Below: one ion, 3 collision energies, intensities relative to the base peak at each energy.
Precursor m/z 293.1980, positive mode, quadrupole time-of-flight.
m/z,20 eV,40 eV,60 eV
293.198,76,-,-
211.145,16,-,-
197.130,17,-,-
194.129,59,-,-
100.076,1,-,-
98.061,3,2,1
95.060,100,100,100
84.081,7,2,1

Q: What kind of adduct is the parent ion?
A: [M+H]+
Q: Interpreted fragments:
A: 211.145 C11H19N2O2+; 197.130 C10H17N2O2+; 194.129 C10H16N3O+; 95.060 C5H7N2+
Q: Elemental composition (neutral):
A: C15H24N4O2
Q: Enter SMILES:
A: COC1CC(C(=O)N2CCCC2)N(Cc2cnn(C)c2)C1
Q: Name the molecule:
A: 4-{[(2S,4S)-4-methoxy-2-(pyrrolidine-1-carbonyl)pyrrolidin-1-yl]methyl}-1-methyl-1H-pyrazole
